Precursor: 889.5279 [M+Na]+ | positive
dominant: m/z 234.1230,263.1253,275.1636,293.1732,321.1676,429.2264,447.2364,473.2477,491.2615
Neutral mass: 866.5392. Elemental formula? C47H78O14. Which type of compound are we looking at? Fatty Acyls / Fatty acids and conjugates. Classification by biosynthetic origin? Polyketides; Polyethers. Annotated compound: Dianemycin. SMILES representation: COC1CCC(OC2CC(C3(C)CCC4(CC(O)C(C)C(C(C)C=C(C)C(=O)C(C)CC(C)C(=O)O)O4)O3)OC3(OC(C4OC(O)(CO)C(C)CC4C)CC3C)C2C)OC1C. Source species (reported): Streptomyces bingchenggensis, Streptomyces nanchangensis, Streptomyces milbemycinicus. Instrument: Orbitrap ID-X, MSn scans merged into one pseudo-MS2. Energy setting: NCE 20/40/45/60 merged.
